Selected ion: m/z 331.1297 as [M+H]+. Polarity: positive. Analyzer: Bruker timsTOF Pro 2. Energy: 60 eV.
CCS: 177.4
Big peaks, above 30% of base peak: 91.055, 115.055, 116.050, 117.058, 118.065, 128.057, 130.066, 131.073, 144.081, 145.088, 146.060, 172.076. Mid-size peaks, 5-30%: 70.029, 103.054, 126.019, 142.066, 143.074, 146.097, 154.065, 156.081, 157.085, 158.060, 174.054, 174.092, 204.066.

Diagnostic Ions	91.055 = benzyl/tropylium
Formula	C17H18N2O5
Smiles	c1(OC)cc(C(=O)N2CCCc3cc(C(=O)OC)cc(C)c32)on1
Name	methyl 1-(3-methoxy-1,2-oxazole-5-carbonyl)-8-methyl-1,2,3,4-tetrahydroquinoline-6-carboxylate
